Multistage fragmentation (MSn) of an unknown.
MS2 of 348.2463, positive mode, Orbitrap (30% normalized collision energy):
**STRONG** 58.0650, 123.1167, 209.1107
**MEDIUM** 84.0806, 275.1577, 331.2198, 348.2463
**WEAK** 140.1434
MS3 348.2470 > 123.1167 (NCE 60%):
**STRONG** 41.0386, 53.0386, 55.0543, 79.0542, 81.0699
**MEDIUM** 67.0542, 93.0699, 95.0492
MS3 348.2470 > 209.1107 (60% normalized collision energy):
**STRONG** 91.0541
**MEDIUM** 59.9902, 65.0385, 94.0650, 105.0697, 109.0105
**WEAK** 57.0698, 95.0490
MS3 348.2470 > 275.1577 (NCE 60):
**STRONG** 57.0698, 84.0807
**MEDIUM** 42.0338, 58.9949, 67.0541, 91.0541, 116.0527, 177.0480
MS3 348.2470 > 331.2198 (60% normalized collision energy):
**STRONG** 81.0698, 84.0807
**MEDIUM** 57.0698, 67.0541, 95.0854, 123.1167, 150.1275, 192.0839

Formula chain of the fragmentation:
C20H34N3S+ -(C11H19N3S)-> C9H15+
C20H34N3S+ -(C9H17N)-> C11H17N2S+
C20H34N3S+ -(C4H11N)-> C16H23N2S+
C20H34N3S+ -(H3N)-> C20H31N2S+
ADDUCT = [M+H]+
FORMULA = C20H33N3S
SMILES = CCCCc1ccc(NC(=S)NC2CC(C)(C)NC(C)(C)C2)cc1
